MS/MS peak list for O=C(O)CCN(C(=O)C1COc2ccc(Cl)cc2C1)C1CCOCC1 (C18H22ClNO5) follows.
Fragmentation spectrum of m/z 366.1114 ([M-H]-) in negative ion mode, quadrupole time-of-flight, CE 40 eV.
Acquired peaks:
productMz = [167.027, 172.096, 192.023, 193.005, 294.092, 295.087];
relInt = [708, 167, 382, 44, 1000, 38];
